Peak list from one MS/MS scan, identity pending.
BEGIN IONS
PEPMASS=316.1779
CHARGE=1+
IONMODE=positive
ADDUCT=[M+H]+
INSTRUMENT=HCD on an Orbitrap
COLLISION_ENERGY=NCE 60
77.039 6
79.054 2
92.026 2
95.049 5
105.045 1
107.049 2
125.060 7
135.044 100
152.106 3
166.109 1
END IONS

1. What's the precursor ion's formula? C16H22N5O2+
2. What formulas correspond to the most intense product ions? 135.044 C8H7O2+, 95.049 C6H7O+, 77.039 C6H5+
3. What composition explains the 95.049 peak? C6H7O+
4. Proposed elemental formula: C16H21N5O2
5. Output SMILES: COc1ccc(C(=O)Nc2cnc(N(C)C)nc2N(C)C)cc1
